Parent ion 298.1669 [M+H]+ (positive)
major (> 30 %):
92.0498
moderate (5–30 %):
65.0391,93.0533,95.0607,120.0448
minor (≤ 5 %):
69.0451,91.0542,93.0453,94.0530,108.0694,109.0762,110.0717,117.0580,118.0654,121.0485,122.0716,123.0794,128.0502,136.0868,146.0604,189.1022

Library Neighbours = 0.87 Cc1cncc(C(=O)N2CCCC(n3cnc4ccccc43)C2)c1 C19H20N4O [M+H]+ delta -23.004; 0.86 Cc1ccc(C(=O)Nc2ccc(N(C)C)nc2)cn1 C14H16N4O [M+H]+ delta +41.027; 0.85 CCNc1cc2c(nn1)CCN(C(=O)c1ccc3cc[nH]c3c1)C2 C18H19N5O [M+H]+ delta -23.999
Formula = C16H19N5O
Smiles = Cc1nccc(N2CCN(C(=O)c3cccnc3C)CC2)n1
Instrument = Bruker timsTOF Pro 2
Collision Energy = 60 eV
Ccs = 176.1
